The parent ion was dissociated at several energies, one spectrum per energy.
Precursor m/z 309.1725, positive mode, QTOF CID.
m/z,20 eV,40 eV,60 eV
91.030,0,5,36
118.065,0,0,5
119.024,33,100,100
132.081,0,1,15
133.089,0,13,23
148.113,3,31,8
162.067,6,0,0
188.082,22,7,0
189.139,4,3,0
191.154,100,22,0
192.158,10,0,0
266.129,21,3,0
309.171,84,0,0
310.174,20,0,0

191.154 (C12H19N2+) rules the low-energy spectrum, and 119.024 (C6H3N2O+) rules the high-energy one.
The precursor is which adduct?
[M+H]+
Molecular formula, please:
C18H20N4O
Translate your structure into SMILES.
C1CN(C(=O)c2c[nH]c(C#N)c2)CCN1c1cccc(C)c1C
